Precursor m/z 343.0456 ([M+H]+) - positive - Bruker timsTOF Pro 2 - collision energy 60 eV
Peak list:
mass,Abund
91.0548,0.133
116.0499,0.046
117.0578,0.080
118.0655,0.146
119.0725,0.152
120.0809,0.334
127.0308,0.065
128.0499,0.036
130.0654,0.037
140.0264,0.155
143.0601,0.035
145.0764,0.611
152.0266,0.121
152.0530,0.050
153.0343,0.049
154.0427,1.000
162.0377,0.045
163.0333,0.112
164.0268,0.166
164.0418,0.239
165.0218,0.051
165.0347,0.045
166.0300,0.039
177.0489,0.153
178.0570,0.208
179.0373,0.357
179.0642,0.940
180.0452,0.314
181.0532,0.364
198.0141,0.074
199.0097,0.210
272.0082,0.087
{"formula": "C13H15ClN4OS2", "smiles": "Cc1cc(C)c(Nc2nnc(SCCC(N)=O)s2)c(Cl)c1", "name": "3-({5-[(2-chloro-4,6-dimethylphenyl)amino]-1,3,4-thiadiazol-2-yl}sulfanyl)propanamide"}
